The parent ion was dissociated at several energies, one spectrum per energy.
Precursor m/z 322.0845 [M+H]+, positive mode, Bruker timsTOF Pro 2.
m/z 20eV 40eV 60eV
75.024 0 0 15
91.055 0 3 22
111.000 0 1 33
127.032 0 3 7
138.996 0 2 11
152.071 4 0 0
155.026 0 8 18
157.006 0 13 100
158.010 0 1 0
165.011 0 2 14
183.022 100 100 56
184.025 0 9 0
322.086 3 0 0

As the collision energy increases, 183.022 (C9H8ClO2+) gives way to 157.006 (C7H6ClO2+) as the dominant ion.
Fragments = 183.022 C9H8ClO2+, 165.011 C9H6ClO+, 157.006 C7H6ClO2+, 155.026 C8H8ClO+, 138.996 C7H4ClO+, 111.000 C6H4Cl+, 91.055 C7H7+, 75.024 C6H3+
Formula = C16H16ClNO4
Smiles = O=C1CC2(CCC2)C(=O)N1Cc1cc2c(cc1Cl)OCCO2
